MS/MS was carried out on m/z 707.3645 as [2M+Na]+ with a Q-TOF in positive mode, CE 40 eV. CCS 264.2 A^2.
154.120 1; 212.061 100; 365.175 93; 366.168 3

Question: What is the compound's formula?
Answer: C16H24F2N4O2
Question: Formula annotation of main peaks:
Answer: 365.175 C16H24F2N4NaO2+, 212.061 C7H9F2N3NaO+
Question: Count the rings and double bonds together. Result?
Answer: 6
Question: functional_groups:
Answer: amide; tertiary amine; morpholine; pyrazole
Question: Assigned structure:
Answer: c1(NC(=O)CC2(N3CCOCC3)CCCC2)ccn(CC(F)F)n1
